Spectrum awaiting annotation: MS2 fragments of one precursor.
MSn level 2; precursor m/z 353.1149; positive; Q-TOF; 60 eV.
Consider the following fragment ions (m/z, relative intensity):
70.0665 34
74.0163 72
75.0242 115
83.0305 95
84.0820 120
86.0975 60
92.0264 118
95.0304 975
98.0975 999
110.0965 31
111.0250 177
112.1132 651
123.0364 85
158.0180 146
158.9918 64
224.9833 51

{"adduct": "[M+H]+", "formula": "C14H19F3N2O3S", "smiles": "c1(OC(F)(F)F)ccccc1S(=O)(=O)NCCN1CCCCC1", "name": "N-[2-(piperidin-1-yl)ethyl]-2-(trifluoromethoxy)benzene-1-sulfonamide"}
